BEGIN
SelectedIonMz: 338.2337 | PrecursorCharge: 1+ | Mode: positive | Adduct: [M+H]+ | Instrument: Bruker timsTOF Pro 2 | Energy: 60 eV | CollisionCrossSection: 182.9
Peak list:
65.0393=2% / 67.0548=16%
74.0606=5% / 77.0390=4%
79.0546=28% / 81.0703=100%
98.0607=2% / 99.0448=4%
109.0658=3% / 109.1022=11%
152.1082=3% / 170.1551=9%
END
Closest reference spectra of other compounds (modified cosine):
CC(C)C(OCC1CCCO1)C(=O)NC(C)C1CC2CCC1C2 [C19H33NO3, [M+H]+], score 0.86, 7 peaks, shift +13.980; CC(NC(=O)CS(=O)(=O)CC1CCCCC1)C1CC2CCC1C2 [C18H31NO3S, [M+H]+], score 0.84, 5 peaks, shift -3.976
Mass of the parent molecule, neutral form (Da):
337.2253
Possible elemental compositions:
C12H31N7O2S (+1.3 ppm), C17H36FNS2 (-2.7 ppm), C19H31NO4 (+3.3 ppm), C14H32ClN5O2 (+5.8 ppm), C16H35NO4S (-6.7 ppm); 16 CHNOPSFCl formulas within 10 ppm
Molecular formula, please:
C19H31NO4
Calculate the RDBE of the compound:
5
Top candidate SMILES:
COC(=O)C1CCC(C(=O)N2CCOC3(CCCCCC3)C2)CC1
